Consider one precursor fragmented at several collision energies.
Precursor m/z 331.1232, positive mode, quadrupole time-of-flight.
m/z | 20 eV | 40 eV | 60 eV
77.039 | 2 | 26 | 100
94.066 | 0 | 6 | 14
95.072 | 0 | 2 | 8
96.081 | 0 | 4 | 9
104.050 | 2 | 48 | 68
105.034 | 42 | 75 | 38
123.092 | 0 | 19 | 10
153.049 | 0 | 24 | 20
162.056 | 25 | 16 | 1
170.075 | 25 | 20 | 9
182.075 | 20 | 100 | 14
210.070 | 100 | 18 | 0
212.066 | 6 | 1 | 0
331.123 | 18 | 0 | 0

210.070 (C9H12N3OS+) dominates at low energy and 77.039 (C6H5+) at high energy.
{"adduct": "[M+H]+", "formula": "C16H18N4O2S", "smiles": "O=C(CSc1nnc(C2CCCC2)[nH]1)NC(=O)c1ccccc1"}
